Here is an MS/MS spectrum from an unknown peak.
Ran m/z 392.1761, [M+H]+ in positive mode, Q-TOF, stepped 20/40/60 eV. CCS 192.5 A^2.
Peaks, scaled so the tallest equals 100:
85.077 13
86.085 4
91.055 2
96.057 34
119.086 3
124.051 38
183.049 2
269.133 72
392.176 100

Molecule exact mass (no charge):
391.1678
Assigned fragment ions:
269.133 C13H21N2O2S+, 124.051 C5H6N3O+, 96.057 C4H6N3+, 86.085 C4H10N2+, 85.077 C4H9N2+
Label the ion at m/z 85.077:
C4H9N2+
What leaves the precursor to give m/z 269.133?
C5H5N3O
Formula:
C18H25N5O3S
How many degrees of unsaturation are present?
9
Functional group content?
amide; sulfonamide; benzene ring; piperazine
Name:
1-{4-[4-(propan-2-yl)benzenesulfonyl]piperazin-1-yl}-3-(4H-1,2,4-triazol-3-yl)propan-1-one
Give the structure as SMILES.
CC(C)c1ccc(S(=O)(=O)N2CCN(C(=O)CCc3nnc[nH]3)CC2)cc1
